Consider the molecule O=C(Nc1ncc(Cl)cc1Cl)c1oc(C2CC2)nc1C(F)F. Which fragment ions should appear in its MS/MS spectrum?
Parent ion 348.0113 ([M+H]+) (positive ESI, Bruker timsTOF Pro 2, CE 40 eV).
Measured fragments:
158.0417 = 100 (C7H6F2NO+),
280.0045 = 98,
188.9623 = 86,
212.9624 = 69,
145.9563 = 63 (C5H2Cl2N+),
252.0096 = 52,
130.0467 = 48 (C6H6F2N+),
160.0575 = 46 (C7H8F2NO+)
CCS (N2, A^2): 170.6
